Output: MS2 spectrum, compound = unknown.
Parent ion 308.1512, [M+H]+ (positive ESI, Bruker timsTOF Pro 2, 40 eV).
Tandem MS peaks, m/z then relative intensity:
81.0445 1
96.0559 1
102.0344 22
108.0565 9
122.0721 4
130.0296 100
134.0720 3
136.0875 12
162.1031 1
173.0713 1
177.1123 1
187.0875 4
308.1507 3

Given [M+H]+, one obtains M = 308.1512 - 1.0073 = 307.1439 Da.
Entry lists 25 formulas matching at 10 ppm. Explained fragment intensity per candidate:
C14H18FN5O2 -1.7 ppm, 100%
C17H17N5O +2.0 ppm, 100%
C15H22N3O2P -3.4 ppm, 99%
C16H22ClN3O -4.0 ppm, 99%
C14H21N5OS -9.0 ppm, 100%
Coverage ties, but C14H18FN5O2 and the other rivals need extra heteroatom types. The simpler C17H17N5O is right (+2.0 ppm; RDBE 12).
Assign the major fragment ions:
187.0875 C11H11N2O+, loss of C6H7N3
136.0875 C7H10N3+, loss of C10H8N2O
130.0296 C8H4NO+, loss of C9H14N4
108.0565 C5H6N3+, loss of C12H12N2O
102.0344 C7H4N+, loss of C10H14N4O
ID: N#Cc1ccc(C(=O)N2CCCN(c3cccnn3)CC2)cc1  FORMULA: C17H17N5O
